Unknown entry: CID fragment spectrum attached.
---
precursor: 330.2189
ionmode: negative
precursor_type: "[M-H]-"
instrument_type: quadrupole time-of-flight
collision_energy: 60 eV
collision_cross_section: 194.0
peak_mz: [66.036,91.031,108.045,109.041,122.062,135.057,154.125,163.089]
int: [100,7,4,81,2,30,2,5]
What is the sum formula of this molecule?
C19H29N3O2
Structure, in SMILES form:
CC(C)(C(=O)N1CCC(NC(=O)c2ccc[nH]2)CC1)C1CCCC1
